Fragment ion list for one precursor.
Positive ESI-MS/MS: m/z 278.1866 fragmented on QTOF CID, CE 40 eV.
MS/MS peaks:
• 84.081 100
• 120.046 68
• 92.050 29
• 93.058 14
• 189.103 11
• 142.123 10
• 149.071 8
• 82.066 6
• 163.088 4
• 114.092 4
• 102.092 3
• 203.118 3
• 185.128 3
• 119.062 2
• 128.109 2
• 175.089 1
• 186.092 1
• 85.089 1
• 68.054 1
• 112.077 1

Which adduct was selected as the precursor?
[M+H]+
Suggest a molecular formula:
C15H23N3O2
What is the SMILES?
CC1C(N(C)CCO)CCN1C(=O)Cc1cccnc1
